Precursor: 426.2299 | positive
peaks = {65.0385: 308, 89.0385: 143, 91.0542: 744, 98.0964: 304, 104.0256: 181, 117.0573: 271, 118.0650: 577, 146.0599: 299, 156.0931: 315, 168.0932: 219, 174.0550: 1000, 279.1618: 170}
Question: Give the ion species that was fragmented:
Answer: [M+H]+
Question: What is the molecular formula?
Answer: C23H28FN5O2
Question: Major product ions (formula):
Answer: 174.0550 C10H8NO2+, 156.0931 C7H11FN3+, 118.0650 C8H8N+
Question: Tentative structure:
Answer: CCc1ncnc(N(C)CC2CCN(C(=O)c3[nH]c4ccccc4c3OC)CC2)c1F
Question: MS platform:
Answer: Orbitrap ID-X, MSn scans merged into one pseudo-MS2
Question: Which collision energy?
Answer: merged NCE 20/30/40/60
